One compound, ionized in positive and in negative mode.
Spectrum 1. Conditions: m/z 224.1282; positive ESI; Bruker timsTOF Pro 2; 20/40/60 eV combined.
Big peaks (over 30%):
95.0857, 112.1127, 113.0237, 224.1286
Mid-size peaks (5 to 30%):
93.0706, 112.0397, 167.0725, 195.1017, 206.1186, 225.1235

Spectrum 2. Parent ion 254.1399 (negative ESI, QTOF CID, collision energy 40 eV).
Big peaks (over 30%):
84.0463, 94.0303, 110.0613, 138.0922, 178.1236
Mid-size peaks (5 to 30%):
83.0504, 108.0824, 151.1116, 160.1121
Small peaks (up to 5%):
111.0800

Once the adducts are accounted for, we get 255.1471 from 224.1282 as [M+H-CH3OH]+, 255.1472 from 254.1399 as [M-H]-.
1. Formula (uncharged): C13H21NO4
2. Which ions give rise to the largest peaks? from the [M-H]- precursor, 178.1236 C11H16NO-; 138.0922 C8H12NO-; 110.0613 C6H8NO-; 94.0303 C5H4NO-; 84.0463 C4H6NO-
3. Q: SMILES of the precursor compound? COC1(C)CC(NC(=O)C2CC2C(=O)O)C1(C)C
